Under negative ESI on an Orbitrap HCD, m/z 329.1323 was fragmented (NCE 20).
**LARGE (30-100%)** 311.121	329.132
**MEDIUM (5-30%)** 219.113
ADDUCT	[M-H]-
CANDIDATE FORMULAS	C15H26ClF3S (0.0 ppm), C18H22N2O2S (-1.9 ppm), C9H24FN6O2PS (-2.2 ppm), C19H23O3P (+3.3 ppm), C12H27ClN2O4S (+4.8 ppm); 30 CHNOPSFCl formulas within 5 ppm
FORMULA	C18H22N2O2S
FRAGMENTS	311.121 C18H19N2OS-; 219.113 C12H15N2O2-
GROUPS	amide; alcohol; aniline nitrogen; benzene ring; thiophene
SMILES	CN(C)c1cccc(C(=O)NCC2(O)CCCc3sccc32)c1
